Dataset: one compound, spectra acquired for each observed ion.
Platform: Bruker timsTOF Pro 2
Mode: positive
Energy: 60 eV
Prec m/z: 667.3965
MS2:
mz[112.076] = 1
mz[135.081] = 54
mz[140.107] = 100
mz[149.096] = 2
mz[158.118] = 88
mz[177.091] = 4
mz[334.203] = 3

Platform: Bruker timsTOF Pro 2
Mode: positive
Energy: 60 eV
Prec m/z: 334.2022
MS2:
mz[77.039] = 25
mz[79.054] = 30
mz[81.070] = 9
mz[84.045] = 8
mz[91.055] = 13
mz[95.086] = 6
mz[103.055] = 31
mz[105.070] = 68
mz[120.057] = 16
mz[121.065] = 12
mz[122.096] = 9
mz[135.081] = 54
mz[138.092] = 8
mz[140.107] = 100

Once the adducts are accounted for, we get 333.1946 from 667.3965 as [2M+H]+, 333.1949 from 334.2022 as [M+H]+.
Formula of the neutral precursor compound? C19H27NO4
Major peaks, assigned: from the [2M+H]+ precursor, 177.091 C11H13O2+; 158.118 C8H16NO2+; 140.107 C8H14NO+; 135.081 C9H11O+
Any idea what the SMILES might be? COc1cccc(C(C)CC(=O)N2CCCCC2CCC(=O)O)c1
Substance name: 3-{1-[3-(3-methoxyphenyl)butanoyl]piperidin-2-yl}propanoic acid
